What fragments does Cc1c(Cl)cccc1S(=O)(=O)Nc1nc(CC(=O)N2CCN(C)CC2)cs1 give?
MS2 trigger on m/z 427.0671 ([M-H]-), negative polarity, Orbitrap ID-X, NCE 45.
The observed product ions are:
(125.0160 m/z, 30) | (137.9891 m/z, 11) | (188.9779 m/z, 100) | (237.0812 m/z, 4) | (427.0674 m/z, 3)
